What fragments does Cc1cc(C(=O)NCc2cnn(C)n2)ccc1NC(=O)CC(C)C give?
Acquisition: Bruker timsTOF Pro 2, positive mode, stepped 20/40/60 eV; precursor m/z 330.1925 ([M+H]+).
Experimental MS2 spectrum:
# s above 30% of base peak
134.060 [C8H8NO+] 218.118 [C13H16NO2+]
# m 5-30%
77.039 [C6H5+] 79.055 106.066 [C7H8N+]
# w below 5%
135.044
